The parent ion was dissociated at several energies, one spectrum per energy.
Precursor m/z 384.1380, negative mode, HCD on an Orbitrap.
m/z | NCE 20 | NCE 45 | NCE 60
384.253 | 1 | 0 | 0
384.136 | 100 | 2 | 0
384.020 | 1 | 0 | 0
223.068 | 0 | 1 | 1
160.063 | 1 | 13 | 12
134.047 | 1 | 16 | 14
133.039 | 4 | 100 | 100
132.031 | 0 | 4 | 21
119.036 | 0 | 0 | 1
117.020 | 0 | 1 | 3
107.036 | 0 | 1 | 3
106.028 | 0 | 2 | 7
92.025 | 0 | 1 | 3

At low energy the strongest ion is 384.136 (C21H15FN7-), but at high energy 133.039 (C5H3N5-) outgrows it.
- What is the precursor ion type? [M-H]-
- What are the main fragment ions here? 160.063 C7H6N5-, 134.047 C5H4N5-, 133.039 C5H3N5-, 132.031 C5H2N5-
- Candidate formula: C21H16FN7
- Structure, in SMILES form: CC(Nc1ncnc2nc[nH]c12)c1cc2ccc(F)cc2nc1-c1ccccn1
